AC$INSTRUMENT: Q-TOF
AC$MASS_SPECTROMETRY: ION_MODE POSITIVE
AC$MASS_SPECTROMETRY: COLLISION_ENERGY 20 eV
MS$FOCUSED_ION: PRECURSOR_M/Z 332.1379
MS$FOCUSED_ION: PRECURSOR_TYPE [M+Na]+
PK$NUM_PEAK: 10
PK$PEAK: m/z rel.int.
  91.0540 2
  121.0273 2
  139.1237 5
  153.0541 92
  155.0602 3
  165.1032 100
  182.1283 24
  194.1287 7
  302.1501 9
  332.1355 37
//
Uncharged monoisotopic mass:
309.1477
Q: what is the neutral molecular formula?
C18H19N3O2
Q: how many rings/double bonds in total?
11
Compound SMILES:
N#Cc1cc(C(=O)N2CCC(c3ccccc3)C(CO)C2)c[nH]1
